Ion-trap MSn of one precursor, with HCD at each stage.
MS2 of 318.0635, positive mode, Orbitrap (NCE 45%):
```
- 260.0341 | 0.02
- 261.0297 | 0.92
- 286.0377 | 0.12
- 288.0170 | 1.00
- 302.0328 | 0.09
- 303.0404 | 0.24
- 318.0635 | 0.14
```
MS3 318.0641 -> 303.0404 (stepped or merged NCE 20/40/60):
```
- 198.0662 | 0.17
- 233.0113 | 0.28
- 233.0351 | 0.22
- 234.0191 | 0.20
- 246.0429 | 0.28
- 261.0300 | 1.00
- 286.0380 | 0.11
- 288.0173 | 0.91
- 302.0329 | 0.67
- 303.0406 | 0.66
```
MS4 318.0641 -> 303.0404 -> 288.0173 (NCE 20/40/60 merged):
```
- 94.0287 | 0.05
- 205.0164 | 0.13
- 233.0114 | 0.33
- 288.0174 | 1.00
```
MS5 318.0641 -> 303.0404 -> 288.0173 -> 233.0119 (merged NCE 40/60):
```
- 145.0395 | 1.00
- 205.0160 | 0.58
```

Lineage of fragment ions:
C15H13ClN3O3+ -(CH3)-> C14H10ClN3O3+ -(CH3)-> C13H7ClN3O3+ -(C2HNO)-> C11H6ClN2O2+
Adduct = [M+H]+
Formula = C15H12ClN3O3
Smiles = COc1c(Cl)cc(-c2nc3ncccc3o2)cc1NC(C)=O
